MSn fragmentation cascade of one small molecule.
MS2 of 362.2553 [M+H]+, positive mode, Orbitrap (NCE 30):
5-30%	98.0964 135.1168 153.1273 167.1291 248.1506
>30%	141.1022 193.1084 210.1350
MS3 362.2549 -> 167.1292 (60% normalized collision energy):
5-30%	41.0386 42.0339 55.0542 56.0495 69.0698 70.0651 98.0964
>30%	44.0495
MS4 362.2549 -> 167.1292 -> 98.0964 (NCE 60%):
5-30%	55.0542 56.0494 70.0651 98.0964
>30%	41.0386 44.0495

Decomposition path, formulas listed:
C19H32N5O2+ -(C11H17NO2)-> C8H15N4+ -(C2H3N3)-> C6H12N+
Chemical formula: C19H31N5O2. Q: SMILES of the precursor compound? O=C(NC1CCOC2(CCCCC2)C1)N1CCCC(Cn2ccnn2)C1.
